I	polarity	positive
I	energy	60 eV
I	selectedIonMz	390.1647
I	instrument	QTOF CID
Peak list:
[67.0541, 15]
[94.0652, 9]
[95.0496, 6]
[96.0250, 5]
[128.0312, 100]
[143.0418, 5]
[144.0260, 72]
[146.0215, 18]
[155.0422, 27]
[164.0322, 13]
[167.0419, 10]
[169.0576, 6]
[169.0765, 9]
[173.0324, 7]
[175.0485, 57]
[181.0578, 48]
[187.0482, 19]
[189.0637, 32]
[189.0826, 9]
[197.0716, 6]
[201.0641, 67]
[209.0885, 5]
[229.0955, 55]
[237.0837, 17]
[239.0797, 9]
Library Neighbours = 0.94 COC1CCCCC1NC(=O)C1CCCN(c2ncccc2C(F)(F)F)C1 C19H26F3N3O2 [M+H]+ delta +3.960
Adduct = [M+H]+
Candidate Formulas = C14H32ClN3O3S2 (+0.2 ppm), C17H22F3N3O4 (+3.0 ppm), C11H24FN5O9 (+4.2 ppm), C11H28ClN7O4S (-9.7 ppm); 104 CHNOPSFCl formulas within 10 ppm
Formula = C17H22F3N3O4
Fragments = 229.0955 C11H12F3N2+; 201.0641 C9H8F3N2+; 175.0485 C7H6F3N2+
Smiles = COCCN(CC(=O)O)C(=O)C1CCCN(c2ncccc2C(F)(F)F)C1
